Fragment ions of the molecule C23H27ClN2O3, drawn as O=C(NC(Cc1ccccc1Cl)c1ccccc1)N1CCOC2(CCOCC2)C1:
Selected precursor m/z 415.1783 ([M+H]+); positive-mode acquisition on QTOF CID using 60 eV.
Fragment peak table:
97.0655	16
102.0470	8
103.0549	13
137.0159	34
165.0704	49
178.0782	46
179.0859	100
180.0936	88
